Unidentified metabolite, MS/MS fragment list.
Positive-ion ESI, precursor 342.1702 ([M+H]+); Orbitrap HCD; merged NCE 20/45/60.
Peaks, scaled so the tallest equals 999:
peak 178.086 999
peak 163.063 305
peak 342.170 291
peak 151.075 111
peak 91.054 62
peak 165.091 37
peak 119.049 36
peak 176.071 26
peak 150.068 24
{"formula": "C20H23NO4", "class": "Protoberberine alkaloids and derivatives", "groups": "phenol; methoxy; tertiary amine; benzene ring", "name": "(+)-Corypalmine", "smiles": "COc1cc2c(cc1O)CCN1Cc3c(ccc(OC)c3OC)CC21", "reported_from": "Annona leptopetala, Guatteria friesiana, Corydalis turtschaninovii and 11 more"}
